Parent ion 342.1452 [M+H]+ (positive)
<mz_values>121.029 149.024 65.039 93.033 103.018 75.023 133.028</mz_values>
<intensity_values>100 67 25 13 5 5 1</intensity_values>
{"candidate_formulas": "C9H21FN7O4P (+0.8 ppm), C18H19N3O4 (+1.1 ppm), C16H18F3N3O2 (+8.2 ppm); 56 CHNOPSFCl formulas within 10 ppm", "formula": "C18H19N3O4", "groups": "carboxylic acid, amide, benzene ring, piperidine", "smiles": "O=C(O)c1cccc(C(=O)N2CCCC(c3noc(C4CC4)n3)C2)c1", "instrument": "Bruker timsTOF Pro 2", "collision_energy": "60 eV", "ccs": "180.9"}
